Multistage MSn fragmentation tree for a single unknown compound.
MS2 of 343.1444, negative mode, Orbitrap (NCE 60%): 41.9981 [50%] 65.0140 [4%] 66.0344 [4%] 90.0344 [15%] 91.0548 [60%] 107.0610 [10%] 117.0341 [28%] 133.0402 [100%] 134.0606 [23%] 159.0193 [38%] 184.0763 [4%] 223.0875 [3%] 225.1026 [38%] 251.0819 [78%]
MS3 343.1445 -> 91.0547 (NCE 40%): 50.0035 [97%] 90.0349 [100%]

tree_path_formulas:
C22H19N2O2- -(C15H12N2O2)-> C7H7-
adduct: [M-H]-
formula: C22H20N2O2
smiles: Cc1ccccc1C(=O)Nc1cccc(NC(=O)Cc2ccccc2)c1
name: 2-methyl-N-{3-[(phenylacetyl)amino]phenyl}benzamide
